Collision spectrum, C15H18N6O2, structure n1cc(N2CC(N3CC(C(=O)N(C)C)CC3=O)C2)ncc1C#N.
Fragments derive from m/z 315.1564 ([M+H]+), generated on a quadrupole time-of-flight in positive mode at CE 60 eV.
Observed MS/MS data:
DOMINANT, >30%:
72.0450 [C3H6NO+], 104.0248 [C5H2N3+], 105.0450 [C6H5N2+], 106.0405 [C5H4N3+], 132.0560 [C7H6N3+], 133.0509 [C6H5N4+], 159.0660 [C8H7N4+]
INTERMEDIATE, 5-30%:
77.0140 [C4HN2+], 78.0343 [C5H4N+], 80.0500 [C5H6N+], 131.0482, 158.0592
